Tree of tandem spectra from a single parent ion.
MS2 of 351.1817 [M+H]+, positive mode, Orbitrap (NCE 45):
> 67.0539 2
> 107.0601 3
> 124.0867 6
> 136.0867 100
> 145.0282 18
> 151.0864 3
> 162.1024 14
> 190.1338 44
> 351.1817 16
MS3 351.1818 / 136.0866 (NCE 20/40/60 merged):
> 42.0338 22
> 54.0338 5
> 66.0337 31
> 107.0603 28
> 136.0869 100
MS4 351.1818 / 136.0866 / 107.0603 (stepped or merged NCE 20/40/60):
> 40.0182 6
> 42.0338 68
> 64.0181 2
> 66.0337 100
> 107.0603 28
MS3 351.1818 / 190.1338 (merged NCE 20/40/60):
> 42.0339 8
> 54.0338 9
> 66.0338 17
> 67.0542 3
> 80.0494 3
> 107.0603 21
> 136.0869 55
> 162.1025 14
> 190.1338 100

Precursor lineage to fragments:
C20H23N4O2+, minus C13H13NO2 gives C7H10N3+, minus CH3N gives C6H7N2+
C20H23N4O2+, minus C9H7NO2 gives C11H16N3+
Formula: C20H22N4O2
Smiles: Cc1cc(N2CCC(NC(=O)c3cc4ccccc4o3)CC2)nc(C)n1
